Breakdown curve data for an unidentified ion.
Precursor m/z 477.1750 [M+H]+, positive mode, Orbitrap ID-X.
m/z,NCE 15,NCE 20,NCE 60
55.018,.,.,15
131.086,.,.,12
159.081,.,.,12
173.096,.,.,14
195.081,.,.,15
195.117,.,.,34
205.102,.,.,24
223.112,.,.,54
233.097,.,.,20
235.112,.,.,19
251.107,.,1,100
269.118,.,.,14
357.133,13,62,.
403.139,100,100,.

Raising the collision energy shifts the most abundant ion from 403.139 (C21H23O8+) to 251.107 (C17H15O2+).
{"fragments": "403.139 C21H23O8+; 357.133 C20H21O6+; 269.118 C17H17O3+; 251.107 C17H15O2+; 235.112 C17H15O+; 233.097 C17H13O+; 223.112 C16H15O+; 195.081 C14H11O+", "formula": "C24H28O10", "smiles": "COC(=O)C1(O)C(OC(C)=O)CCC2C3(CC(c4ccoc4)OC3=O)C(C)=CCC21C(=O)OC"}
